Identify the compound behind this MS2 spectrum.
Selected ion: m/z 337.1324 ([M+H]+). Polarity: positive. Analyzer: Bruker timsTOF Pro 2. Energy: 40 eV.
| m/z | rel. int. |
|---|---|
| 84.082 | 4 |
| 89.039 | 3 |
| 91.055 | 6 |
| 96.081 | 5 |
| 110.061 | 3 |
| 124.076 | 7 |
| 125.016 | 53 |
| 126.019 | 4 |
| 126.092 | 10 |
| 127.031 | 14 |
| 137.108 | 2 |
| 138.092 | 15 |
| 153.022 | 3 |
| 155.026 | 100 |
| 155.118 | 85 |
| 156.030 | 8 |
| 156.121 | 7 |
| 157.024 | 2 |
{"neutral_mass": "336.1241", "precursor_ion": "C17H22ClN2O3+", "formula": "C17H21ClN2O3", "rdbe": "8", "smiles": "COc1ccc(Cl)cc1CC(=O)N1CCCC2C(=O)N(C)CC21"}
